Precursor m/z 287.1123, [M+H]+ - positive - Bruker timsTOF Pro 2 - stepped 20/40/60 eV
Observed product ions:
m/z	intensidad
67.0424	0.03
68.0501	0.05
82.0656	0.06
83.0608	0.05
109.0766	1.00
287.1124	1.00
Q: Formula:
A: C12H13F3N4O
Q: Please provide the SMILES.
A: CC(c1cnn(C)c1)c1nc(C2(C(F)(F)F)CC2)no1
